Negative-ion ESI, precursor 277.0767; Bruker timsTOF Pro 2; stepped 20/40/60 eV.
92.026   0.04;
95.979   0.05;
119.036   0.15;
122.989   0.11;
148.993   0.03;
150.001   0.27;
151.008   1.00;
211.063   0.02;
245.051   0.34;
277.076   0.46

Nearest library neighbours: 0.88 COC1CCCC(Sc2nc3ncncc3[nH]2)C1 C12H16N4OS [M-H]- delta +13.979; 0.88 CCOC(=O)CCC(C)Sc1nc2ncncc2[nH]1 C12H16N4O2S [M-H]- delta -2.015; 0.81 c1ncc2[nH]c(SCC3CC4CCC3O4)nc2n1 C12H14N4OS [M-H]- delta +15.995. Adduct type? [M-H]-. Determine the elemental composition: C12H14N4O2S. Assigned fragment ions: 245.051 C11H9N4OS-; 151.008 C5H3N4S-; 119.036 C5H3N4-. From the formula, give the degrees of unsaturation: 8. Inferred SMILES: COC(=O)CC1(CSc2nc3ncncc3[nH]2)CC1. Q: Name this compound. methyl 2-{1-[(7H-purin-8-ylsulfanyl)methyl]cyclopropyl}acetate.
